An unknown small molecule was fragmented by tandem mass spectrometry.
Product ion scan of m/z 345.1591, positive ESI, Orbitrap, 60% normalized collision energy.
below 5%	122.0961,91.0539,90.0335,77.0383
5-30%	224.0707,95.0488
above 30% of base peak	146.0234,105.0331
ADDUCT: [M+H]+
FORMULA: C22H20N2O2
SMILES: Cc1cccc(C)c1NC(=O)c1ccccc1NC(=O)c1ccccc1
NAME: 2-benzamido-N-(2,6-dimethylphenyl)benzamide
